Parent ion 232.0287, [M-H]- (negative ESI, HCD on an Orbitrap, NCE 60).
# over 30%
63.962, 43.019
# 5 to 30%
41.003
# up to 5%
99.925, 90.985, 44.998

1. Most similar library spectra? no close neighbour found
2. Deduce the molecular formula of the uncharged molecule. C8H11NO5S
3. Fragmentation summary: 90.985 C2H3O2S-; 63.962 O2S-; 44.998 CHO2-; 43.019 C2H3O-; 41.003 C2HO-
4. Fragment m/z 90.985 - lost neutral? C6H7NO3
5. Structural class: Carboxylic acids and derivatives / Amino acids, peptides, and analogues
6. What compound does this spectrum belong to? Sulbactam
7. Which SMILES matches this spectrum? CC1(C)C(C(=O)O)N2C(=O)CC2S1(=O)=O
